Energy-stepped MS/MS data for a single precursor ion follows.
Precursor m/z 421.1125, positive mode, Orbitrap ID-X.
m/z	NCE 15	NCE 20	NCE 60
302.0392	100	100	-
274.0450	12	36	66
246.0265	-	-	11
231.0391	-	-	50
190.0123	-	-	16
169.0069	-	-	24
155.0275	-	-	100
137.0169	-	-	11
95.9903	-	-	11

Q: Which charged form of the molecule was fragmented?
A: [M+H]+
Q: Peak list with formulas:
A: 302.0392 C14H9FN3O2S+, 274.0450 C13H9FN3OS+
Q: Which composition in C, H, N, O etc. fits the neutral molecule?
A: C22H17FN4O2S
Q: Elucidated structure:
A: Cc1nc2c(=O)n(CC(=O)N3CCc4ccccc43)nc(-c3ccc(F)cc3)c2s1
